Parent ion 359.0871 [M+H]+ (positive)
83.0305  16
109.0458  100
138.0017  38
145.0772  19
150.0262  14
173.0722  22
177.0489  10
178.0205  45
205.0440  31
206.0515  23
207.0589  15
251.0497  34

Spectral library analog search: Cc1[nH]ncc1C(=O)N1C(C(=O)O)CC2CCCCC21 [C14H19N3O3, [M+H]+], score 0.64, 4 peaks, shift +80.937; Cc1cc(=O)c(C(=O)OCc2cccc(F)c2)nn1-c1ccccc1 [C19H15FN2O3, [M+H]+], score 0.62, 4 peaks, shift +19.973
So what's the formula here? C18H15FN2O3S
Major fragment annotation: 207.0589 C10H11N2OS+, 109.0458 C7H6F+
Connectivity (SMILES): s1c(C(=O)OCc2ccccc2F)c(C)c2c(=O)n3c(nc12)CCC3
Instrument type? Bruker timsTOF Pro 2
Collision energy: 60 eV
Collision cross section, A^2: 187.7
